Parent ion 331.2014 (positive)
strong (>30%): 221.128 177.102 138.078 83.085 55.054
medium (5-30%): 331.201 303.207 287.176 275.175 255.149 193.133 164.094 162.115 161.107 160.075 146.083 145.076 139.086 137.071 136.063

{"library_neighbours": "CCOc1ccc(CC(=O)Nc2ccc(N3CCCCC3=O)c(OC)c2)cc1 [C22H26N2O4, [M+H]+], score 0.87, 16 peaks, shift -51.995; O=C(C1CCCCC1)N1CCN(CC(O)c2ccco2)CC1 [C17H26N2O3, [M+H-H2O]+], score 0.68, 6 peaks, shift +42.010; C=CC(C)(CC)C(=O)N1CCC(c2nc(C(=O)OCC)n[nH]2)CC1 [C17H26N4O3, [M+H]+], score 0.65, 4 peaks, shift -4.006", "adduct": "[M+H]+", "neutral_mass": "330.1943", "formula": "C19H26N2O3", "rdbe": "8", "smiles": "COc1cc(NC(=O)C2CCCCC2)ccc1N1CCCCC1=O", "instrument": "Orbitrap ID-X", "collision_energy": "60% (normalized)"}
